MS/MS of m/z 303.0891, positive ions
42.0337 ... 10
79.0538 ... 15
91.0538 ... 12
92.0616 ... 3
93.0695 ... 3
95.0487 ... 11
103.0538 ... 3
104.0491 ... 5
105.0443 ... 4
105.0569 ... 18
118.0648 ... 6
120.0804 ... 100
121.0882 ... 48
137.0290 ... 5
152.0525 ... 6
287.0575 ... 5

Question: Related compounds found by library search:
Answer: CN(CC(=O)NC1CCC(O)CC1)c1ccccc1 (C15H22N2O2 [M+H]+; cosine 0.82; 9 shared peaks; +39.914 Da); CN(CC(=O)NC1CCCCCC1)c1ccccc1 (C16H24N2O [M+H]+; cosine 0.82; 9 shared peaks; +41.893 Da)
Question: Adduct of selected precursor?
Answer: [M+H]+
Question: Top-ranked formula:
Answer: C12H13F3N4S
Question: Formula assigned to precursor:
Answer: C12H14F3N4S+
Question: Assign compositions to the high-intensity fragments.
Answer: 120.0804 C8H10N+, 118.0648 C8H8N+, 91.0538 C7H7+, 79.0538 C6H7+, 42.0337 C2H4N+
Question: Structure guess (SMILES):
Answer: c1(=S)n(C)nc(C(F)(F)F)n1-c1cccc(N(C)C)c1
Question: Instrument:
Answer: Orbitrap ID-X
Question: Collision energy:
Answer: NCE 60
